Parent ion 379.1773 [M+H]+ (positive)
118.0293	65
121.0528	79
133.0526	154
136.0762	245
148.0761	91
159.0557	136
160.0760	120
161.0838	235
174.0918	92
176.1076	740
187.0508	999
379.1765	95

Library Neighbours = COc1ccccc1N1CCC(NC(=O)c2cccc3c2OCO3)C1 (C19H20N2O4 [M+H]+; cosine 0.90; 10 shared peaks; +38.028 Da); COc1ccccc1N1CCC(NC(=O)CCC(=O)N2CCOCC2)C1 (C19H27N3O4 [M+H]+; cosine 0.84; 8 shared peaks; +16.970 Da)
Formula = C21H22N4O3
Fragments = 187.0508 C10H7N2O2+; 176.1076 C11H14NO+; 160.0760 C10H10NO+; 159.0557 C9H7N2O+; 136.0762 C8H10NO+
Groups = amide, methoxy, aniline nitrogen, benzene ring, pyrrolidine
Smiles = N1(c2ccccc2OC)CCC(NC(=O)c2cccc(-c3nnc(C)o3)c2)C1
Instrument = Bruker timsTOF Pro 2
Collision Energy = 40 eV
Ccs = 199.1
